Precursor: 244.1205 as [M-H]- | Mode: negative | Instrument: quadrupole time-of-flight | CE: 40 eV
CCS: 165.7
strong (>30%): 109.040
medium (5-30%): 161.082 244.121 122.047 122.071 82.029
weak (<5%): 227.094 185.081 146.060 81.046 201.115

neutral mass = 245.1277
precursor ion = C12H14N5O-
fragments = 227.094 C12H11N4O-; 122.071 C6H8N3-; 109.040 C5H5N2O-
neutral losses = H3N (ammonia) to 227.094
formula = C12H15N5O
rdbe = 8
groups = aniline nitrogen; pyrimidine
smiles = Cc1cc(NCc2nc(C)cc(=O)[nH]2)nc(C)n1
